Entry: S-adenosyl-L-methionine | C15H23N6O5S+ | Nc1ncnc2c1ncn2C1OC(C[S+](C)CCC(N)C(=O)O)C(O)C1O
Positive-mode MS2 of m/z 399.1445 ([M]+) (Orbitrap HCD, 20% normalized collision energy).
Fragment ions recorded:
97.028:6 102.055:16 136.062:23 145.032:2 163.042:2 250.094:100 264.090:6 298.097:20
